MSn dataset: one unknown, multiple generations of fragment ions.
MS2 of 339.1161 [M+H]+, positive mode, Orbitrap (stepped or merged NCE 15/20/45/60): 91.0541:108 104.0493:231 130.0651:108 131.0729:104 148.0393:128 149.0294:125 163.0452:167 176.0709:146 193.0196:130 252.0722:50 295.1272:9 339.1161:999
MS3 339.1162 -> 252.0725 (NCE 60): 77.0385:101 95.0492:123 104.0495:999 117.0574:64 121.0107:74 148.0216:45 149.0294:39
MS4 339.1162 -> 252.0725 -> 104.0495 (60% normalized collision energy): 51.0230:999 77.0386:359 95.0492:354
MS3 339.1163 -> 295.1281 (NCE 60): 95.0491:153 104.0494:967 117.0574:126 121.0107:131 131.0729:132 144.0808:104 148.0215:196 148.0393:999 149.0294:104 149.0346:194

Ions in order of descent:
C19H19N2O2S+ -(C4H7O2)-> C15H12N2S+ -(C8H6NS)-> C7H6N+
C19H19N2O2S+ -(CO2)-> C18H19N2S+
MolecularFormula: C19H18N2O2S. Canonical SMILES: CCOC(=O)c1ccc(N(C)c2csc(-c3ccccc3)n2)cc1. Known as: Neuropathiazol.
